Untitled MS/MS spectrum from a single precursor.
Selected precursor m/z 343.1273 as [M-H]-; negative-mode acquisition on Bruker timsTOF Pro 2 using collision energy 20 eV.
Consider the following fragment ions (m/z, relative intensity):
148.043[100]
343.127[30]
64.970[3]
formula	C14H24N4O2S2
name	N-cyclopentyl-1-(3-ethyl-1,2,4-thiadiazol-5-yl)piperidine-3-sulfonamide
smiles	CCc1nsc(N2CCCC(S(=O)(=O)NC3CCCC3)C2)n1
